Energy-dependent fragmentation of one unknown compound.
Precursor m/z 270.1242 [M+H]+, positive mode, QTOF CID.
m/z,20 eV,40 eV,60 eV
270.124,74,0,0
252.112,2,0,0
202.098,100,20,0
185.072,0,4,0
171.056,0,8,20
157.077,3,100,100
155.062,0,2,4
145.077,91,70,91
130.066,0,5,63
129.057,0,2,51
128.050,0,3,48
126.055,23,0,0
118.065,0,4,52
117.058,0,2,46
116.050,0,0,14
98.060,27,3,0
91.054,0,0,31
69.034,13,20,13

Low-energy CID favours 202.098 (C11H12N3O+), whereas high-energy CID favours 157.077 (C10H9N2+).
fragments: 202.098 C11H12N3O+; 171.056 C10H7N2O+; 157.077 C10H9N2+; 145.077 C9H9N2+; 130.066 C9H8N+; 129.057 C9H7N+; 128.050 C9H6N+; 126.055 C6H8NO2+
formula: C15H15N3O2
smiles: O=C(CNC(=O)C1CC1)Nc1cnc2ccccc2c1
